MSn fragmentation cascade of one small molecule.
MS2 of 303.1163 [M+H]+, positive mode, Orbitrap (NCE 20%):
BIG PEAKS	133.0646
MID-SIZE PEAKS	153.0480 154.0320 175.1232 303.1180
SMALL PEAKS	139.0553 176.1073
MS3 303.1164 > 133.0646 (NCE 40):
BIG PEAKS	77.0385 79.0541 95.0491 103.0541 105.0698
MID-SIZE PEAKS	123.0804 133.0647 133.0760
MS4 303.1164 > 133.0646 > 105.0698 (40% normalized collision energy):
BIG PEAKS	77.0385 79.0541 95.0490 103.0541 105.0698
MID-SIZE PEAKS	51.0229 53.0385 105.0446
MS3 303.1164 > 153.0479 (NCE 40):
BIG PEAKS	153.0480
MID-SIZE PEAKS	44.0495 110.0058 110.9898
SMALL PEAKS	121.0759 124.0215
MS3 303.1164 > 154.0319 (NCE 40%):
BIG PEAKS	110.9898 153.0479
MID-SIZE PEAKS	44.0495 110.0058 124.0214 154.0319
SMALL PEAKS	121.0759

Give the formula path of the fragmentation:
C16H19N2O2S+ -(C7H10N2OS)-> C9H9O+ -(CO)-> C8H9+
C16H19N2O2S+ -(C9H10O2)-> C7H9N2S+
C16H19N2O2S+ -(C9H11NO)-> C7H8NOS+
Formula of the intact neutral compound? C16H18N2O2S
Structure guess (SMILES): C(=O)(NCCNC(=O)c1ccc(C)c(C)c1)c1cccs1
